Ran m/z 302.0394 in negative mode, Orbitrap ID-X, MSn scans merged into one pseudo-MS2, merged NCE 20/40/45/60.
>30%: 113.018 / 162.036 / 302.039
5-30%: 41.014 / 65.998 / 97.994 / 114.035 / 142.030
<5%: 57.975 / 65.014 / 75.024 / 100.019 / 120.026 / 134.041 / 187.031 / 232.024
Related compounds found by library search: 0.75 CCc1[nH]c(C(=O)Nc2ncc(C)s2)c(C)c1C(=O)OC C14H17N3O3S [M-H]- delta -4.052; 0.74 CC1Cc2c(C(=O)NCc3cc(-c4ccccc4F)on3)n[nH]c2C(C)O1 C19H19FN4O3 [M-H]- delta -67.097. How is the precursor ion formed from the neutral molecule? [M-H]-. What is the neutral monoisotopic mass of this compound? 303.0478. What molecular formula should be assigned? C14H10FN3O2S. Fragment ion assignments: 162.036 C9H5FNO-; 142.030 C9H4NO-; 113.018 C4H5N2S-. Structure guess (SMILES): Cc1cnc(NC(=O)c2c[nH]c3c(F)cccc3c2=O)s1.
